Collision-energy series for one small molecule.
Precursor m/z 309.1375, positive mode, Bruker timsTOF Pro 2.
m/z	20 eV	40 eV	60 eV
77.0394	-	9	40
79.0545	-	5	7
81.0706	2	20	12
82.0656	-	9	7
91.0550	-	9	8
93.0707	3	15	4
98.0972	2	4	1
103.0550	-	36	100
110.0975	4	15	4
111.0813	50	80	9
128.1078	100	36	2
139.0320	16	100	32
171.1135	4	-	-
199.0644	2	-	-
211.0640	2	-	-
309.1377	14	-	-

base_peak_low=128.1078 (C7H14NO+); base_peak_high=103.0550 (C8H7+)
{"adduct": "[M+H]+", "fragments": "139.0320 C8H8Cl+; 128.1078 C7H14NO+; 111.0813 C7H11O+; 110.0975 C7H12N+; 103.0550 C8H7+; 93.0707 C7H9+; 81.0706 C6H9+; 77.0394 C6H5+", "formula": "C16H21ClN2O2", "smiles": "CC(NC(=O)NC1CC12CCOCC2)c1ccc(Cl)cc1"}
